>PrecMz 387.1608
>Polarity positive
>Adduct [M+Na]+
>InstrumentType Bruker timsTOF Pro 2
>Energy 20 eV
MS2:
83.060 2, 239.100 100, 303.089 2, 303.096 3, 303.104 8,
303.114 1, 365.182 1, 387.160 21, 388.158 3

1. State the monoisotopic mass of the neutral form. 364.1711
2. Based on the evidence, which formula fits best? C18H22F2N4O2
3. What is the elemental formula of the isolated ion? C18H22F2N4NaO2+
4. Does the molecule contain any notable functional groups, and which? amide, tertiary amine, benzene ring, piperazine, aryl fluoride
5. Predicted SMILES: CC(C)Cc1nc(CN2CCN(C(=O)c3cc(F)ccc3F)CC2)no1
6. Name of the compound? 1-(2,5-difluorobenzoyl)-4-{[5-(2-methylpropyl)-1,2,4-oxadiazol-3-yl]methyl}piperazine
